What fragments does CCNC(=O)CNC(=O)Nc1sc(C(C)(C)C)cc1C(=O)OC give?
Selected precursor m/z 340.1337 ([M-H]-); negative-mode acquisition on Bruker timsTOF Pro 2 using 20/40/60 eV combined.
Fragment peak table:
{"ions": {"180.0486": 100, "212.0745": 68, "127.0509": 41, "165.0252": 31, "164.0177": 31, "308.1076": 10, "150.0022": 7}}
Collision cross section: 197.2
